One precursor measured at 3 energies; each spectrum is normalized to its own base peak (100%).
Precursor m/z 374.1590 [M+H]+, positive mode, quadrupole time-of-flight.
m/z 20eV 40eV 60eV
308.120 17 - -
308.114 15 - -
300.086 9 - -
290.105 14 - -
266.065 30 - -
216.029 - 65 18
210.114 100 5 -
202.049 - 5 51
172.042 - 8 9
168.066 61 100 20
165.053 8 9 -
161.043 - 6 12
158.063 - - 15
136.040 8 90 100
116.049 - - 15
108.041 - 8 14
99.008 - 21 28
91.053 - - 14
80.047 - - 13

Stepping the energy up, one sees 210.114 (C11H16NO3+) lose its lead to 136.040 (C7H6NO2+).
FRAGMENTS: 308.114 C15H18NO6+; 290.105 C15H16NO5+; 266.065 C12H12NO6+; 216.029 C11H6NO4+; 210.114 C11H16NO3+; 202.049 C11H8NO3+; 168.066 C8H10NO3+; 136.040 C7H6NO2+
FORMULA: C20H23NO6
NAME: 3-{[5-(methoxycarbonyl)-2-(propan-2-yloxy)phenyl]carbamoyl}bicyclo[2.2.1]hept-5-ene-2-carboxylic acid
SMILES: COC(=O)c1ccc(OC(C)C)c(NC(=O)C2C3C=CC(C3)C2C(=O)O)c1
